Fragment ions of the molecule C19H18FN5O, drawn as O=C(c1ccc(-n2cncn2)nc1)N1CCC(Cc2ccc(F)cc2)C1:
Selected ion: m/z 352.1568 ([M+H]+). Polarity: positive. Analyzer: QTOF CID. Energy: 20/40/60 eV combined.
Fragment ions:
Masse 352.1584, Int. 1.00
Masse 325.1466, Int. 0.38
Masse 178.1033, Int. 0.11
Masse 175.0623, Int. 0.06
Masse 163.0924, Int. 0.05
Masse 161.0771, Int. 0.02
Masse 148.0515, Int. 0.34
Masse 146.0412, Int. 0.06
Masse 135.0611, Int. 0.05
Masse 109.0455, Int. 0.22
Masse 106.0296, Int. 0.05
Masse 95.0247, Int. 0.03
Masse 78.0346, Int. 0.06
